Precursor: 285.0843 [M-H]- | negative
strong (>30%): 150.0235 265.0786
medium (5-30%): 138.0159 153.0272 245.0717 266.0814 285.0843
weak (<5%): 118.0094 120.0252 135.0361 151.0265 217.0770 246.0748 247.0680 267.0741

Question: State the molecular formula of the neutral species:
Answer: C16H12F2N2O
Question: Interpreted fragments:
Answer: 265.0786 C16H10FN2O-; 245.0717 C16H9N2O-; 153.0272 C7H3F2N2-
Question: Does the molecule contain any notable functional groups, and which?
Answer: alcohol; aniline nitrogen; nitrile; benzene ring; aryl fluoride
Question: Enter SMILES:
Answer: N#Cc1cc(F)c(NC2c3ccccc3CC2O)c(F)c1
Question: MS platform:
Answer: Bruker timsTOF Pro 2
Question: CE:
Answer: 20 eV
Question: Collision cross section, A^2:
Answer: 161.9
